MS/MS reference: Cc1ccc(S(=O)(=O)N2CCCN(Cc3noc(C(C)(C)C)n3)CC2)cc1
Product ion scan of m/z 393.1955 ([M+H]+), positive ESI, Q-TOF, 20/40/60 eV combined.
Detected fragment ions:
82.0663: 4% / 91.0553: 10% / 111.0927: 9% / 112.1003: 11% / 155.0168: 6%
212.0751: 4% / 224.0748: 9% / 267.1179: 100% / 393.1962: 23%
